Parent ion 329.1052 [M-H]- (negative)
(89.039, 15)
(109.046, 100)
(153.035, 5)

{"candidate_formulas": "C16H15FN4O3 (-1.0 ppm), C9H15FN10OS (-3.1 ppm), C24H14N2 (-9.8 ppm); 65 CHNOPSFCl formulas within 10 ppm", "formula": "C16H15FN4O3", "fragments": "153.035 C8H6FO2-; 109.046 C7H6F-; 89.039 C7H5-", "groups": "ester, benzene ring, pyrimidine, aryl fluoride", "smiles": "Cc1cc(F)ccc1C(=O)OCCc1c(C)[nH]c2ncnn2c1=O", "instrument": "Bruker timsTOF Pro 2", "collision_energy": "60 eV", "ccs": "176.3"}
